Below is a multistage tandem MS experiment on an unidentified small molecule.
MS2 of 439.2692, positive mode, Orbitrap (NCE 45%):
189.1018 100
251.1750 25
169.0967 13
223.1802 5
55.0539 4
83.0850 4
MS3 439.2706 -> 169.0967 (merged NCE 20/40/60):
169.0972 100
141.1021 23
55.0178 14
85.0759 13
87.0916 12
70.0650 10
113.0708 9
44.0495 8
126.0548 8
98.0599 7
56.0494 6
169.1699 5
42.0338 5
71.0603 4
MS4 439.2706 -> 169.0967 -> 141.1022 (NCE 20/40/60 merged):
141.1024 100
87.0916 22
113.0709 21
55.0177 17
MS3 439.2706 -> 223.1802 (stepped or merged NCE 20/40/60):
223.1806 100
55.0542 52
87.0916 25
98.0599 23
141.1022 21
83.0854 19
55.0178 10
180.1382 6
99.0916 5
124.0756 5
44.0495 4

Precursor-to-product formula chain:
C25H35N4O3+ -(C17H22N2O)-> C8H13N2O2+ -(CO)-> C7H13N2O+
C25H35N4O3+ -(C12H12N2O2)-> C13H23N2O+
So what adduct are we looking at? [M+H]+. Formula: C25H34N4O3. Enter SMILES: CC(=O)N1CCc2cc(N3CC(C(=O)N4CCN(C5CCCCC5)CC4)CC3=O)ccc21. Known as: 1-(1-ACETYL-2,3-DIHYDRO-1H-INDOL-5-YL)-4-(4-CYCLOHEXYLPIPERAZINE-1-CARBONYL)PYRROLIDIN-2-ONE.
